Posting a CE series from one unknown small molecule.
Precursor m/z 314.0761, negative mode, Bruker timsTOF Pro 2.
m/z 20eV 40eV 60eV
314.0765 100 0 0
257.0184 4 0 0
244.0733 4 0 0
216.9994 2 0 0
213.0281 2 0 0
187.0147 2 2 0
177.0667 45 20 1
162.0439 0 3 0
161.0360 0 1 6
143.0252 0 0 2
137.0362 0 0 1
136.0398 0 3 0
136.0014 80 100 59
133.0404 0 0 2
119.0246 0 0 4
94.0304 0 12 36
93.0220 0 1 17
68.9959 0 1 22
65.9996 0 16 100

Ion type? [M-H]-
Peak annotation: 177.0667 C9H9N2O2-; 136.0014 C4HF3NO-; 94.0304 C5H4NO-; 93.0220 C5H3NO-; 68.9959 CF3-
Molecular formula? C13H12F3N3O3
Canonical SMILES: CC(C)(NC(=O)c1cncc(O)c1)c1cc(C(F)(F)F)on1
